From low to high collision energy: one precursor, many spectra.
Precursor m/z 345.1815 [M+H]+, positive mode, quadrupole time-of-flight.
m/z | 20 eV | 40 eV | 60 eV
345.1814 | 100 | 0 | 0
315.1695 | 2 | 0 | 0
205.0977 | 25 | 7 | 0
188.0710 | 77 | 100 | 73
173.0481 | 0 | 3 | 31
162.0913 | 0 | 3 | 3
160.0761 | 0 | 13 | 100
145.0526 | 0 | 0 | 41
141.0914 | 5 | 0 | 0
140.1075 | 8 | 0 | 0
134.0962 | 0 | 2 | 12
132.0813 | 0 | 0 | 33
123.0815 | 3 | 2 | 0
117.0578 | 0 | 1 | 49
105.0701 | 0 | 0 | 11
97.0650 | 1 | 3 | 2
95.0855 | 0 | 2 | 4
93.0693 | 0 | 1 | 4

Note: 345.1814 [C19H25N2O4+] is the top peak at low CE, replaced by 160.0761 [C10H10NO+] once the energy is high.
1. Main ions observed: 205.0977 C11H13N2O2+; 188.0710 C11H10NO2+; 173.0481 C10H7NO2+; 160.0761 C10H10NO+; 145.0526 C9H7NO+; 134.0962 C9H12N+; 132.0813 C9H10N+; 117.0578 C8H7N+
2. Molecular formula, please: C19H24N2O4
3. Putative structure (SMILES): CC1(C)C(=O)Nc2ccc(C(=O)NC3CCOC34CCOCC4)cc21
